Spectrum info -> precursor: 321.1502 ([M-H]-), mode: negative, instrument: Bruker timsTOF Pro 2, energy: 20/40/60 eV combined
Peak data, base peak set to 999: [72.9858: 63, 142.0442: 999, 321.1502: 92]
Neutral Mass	322.1576
Formula	C14H22N6OS
Fragments	142.0442 C5H8N3S-
Smiles	Cc1nn(C(C)C)c(C)c1NC(=O)Nc1nnc(C(C)C)s1
Name	1-[3,5-dimethyl-1-(propan-2-yl)-1H-pyrazol-4-yl]-3-[5-(propan-2-yl)-1,3,4-thiadiazol-2-yl]urea
